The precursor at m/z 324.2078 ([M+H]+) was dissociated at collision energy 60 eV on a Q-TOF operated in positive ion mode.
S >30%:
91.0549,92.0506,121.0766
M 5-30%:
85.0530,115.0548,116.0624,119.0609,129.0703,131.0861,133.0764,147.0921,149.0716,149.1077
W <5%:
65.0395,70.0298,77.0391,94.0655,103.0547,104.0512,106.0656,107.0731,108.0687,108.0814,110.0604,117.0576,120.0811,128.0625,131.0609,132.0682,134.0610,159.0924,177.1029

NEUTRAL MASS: 323.1998
FRAGMENTS: 121.0766 C7H9N2+, 92.0506 C6H6N+, 91.0549 C7H7+
DIAGNOSTIC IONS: 91.0549 = benzyl/tropylium
FORMULA: C20H25N3O
RDBE: 10
GROUPS: secondary amine, aniline nitrogen, benzene ring, pyridine, morpholine
SMILES: c1ccc(C(NCc2cccnc2N2CCOCC2)C2CC2)cc1
